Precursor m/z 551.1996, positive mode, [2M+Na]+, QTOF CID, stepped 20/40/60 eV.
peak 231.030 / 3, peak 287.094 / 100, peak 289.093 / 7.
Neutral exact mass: 264.1045
Formula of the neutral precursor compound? C12H16N4OS
Major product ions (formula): 287.094 C12H16N4NaOS+
